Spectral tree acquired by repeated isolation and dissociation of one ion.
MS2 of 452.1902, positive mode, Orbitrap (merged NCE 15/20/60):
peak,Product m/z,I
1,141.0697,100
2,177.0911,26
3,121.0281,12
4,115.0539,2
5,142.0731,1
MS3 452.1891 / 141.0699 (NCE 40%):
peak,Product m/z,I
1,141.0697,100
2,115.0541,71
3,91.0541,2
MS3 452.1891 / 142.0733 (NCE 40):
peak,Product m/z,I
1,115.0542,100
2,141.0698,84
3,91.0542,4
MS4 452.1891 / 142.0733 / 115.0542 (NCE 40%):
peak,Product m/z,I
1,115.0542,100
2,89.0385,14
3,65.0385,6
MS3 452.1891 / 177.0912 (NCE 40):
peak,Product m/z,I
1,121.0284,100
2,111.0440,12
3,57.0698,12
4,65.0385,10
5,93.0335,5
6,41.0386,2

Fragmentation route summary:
C26H30NO4S+, minus C15H21NO4S gives C11H9+
C26H30NO4S+, minus C15H17NO2S gives C11H13O2+
Which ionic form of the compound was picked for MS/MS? [M+H]+
Chemical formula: C26H29NO4S
Resolved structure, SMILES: CC(C)COc1ccc(C(=O)N(Cc2cccc3ccccc23)C2CCS(=O)(=O)C2)cc1
